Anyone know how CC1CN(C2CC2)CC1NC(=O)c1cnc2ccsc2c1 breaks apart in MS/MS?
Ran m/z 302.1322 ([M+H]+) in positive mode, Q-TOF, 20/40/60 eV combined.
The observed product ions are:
mz,intensity,formula
90.035,33,
94.066,23,C6H8N+
106.996,25,
124.113,396,C8H14N+
134.007,534,C7H4NS+
162.001,448,C8H4NOS+
231.059,24,C12H11N2OS+
302.133,999,C16H20N3OS+
